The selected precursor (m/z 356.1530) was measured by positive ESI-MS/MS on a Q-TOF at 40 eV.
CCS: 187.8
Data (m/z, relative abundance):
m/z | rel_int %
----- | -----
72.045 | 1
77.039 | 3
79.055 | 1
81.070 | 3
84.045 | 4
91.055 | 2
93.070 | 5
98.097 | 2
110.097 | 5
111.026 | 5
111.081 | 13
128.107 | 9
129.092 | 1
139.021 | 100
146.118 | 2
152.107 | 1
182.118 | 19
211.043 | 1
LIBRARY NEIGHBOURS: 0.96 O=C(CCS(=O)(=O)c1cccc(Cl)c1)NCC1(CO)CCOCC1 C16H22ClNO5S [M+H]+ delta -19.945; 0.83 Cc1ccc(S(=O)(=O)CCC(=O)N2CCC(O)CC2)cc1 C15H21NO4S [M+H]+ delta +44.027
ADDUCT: [M+H]+
FORMULA: C17H25NO5S
DIAGNOSTIC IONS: 77.039 = phenyl
NAME: N-{[4-(hydroxymethyl)oxan-4-yl]methyl}-3-(4-methylbenzenesulfonyl)propanamide
SMILES: Cc1ccc(S(=O)(=O)CCC(=O)NCC2(CO)CCOCC2)cc1
